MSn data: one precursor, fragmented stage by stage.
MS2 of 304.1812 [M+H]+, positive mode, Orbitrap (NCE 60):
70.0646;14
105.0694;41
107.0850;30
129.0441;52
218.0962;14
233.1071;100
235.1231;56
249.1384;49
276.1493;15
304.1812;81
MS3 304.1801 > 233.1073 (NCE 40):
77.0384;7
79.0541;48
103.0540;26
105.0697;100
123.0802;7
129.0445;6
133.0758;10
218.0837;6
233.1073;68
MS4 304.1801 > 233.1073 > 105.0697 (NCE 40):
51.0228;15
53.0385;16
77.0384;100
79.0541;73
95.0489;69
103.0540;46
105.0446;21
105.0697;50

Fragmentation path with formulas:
C20H22N3+ -(C4H9N)-> C16H13N2+ -(C8H4N2)-> C8H9+
{"formula": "C20H21N3", "smiles": "Cc1ccc(-c2nnc(N3CCCC3)c3ccccc23)cc1C"}
